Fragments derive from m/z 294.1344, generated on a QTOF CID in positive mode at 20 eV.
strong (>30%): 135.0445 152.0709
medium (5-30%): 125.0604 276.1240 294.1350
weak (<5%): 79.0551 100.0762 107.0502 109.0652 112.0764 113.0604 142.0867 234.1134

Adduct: [M+H]+
Formula: C15H19NO5
Smiles: Cc1ccc(C(=O)NC2(CC(=O)O)CCOCC2)cc1O
